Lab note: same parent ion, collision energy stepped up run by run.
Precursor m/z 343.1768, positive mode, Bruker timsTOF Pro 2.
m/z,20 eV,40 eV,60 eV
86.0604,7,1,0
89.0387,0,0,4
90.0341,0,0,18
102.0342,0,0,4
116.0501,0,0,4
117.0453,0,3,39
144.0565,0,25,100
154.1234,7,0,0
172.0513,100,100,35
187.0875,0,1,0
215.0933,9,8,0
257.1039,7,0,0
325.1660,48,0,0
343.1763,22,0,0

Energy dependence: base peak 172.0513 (C9H6N3O+) at low CE -> 144.0565 (C8H6N3+) at high CE.
Precursor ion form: [M+H]+. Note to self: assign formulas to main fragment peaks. 325.1660 C18H21N4O2+; 172.0513 C9H6N3O+; 144.0565 C8H6N3+; 90.0341 C6H4N+. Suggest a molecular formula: C18H22N4O3. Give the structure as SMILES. C1CC(O)C(C2COCCN2C(=O)c2ccc(-c3ncn[nH]3)cc2)C1.
